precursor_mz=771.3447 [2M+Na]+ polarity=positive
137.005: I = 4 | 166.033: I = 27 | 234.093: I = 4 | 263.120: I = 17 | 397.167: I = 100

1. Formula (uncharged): C19H26N4O2S
2. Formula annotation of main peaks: 397.167 C19H26N4NaO2S+; 166.033 C8H8NOS+; 137.005 C7H5OS+
3. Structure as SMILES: CC(C)c1nc(C2CCCCCN2C(=O)c2cc3c(s2)CCNC3)no1
4. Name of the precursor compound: 2-[5-(propan-2-yl)-1,2,4-oxadiazol-3-yl]-1-{4H,5H,6H,7H-thieno[3,2-c]pyridine-2-carbonyl}azepane
5. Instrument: Bruker timsTOF Pro 2
6. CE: 60 eV
7. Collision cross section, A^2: 276.0
